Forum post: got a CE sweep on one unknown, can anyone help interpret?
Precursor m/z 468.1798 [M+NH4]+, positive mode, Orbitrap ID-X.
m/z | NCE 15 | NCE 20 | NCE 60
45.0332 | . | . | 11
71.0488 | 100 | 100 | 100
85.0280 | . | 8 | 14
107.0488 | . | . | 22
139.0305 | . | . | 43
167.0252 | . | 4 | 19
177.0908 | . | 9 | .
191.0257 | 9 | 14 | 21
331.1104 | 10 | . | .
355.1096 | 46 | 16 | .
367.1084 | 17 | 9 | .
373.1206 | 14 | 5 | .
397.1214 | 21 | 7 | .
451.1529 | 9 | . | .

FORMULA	C23H27ClO7
SMILES	OCC1OC(c2ccc(Cl)c(Cc3ccc(OC4CCOC4)cc3)c2)C(O)C(O)C1O
NAME	Empagliflozin
